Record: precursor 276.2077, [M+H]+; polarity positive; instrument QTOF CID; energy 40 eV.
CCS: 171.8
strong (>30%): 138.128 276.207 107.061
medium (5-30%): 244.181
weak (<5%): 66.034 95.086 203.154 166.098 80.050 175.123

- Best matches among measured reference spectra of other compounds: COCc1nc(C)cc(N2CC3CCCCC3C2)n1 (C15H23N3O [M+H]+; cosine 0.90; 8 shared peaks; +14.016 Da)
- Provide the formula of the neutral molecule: C16H25N3O
- Proposed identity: 2-[2-(methoxymethyl)-6-methylpyrimidin-4-yl]-2-azaspiro[4.5]decane
- Connectivity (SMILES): COCc1nc(C)cc(N2CCC3(CCCCC3)C2)n1
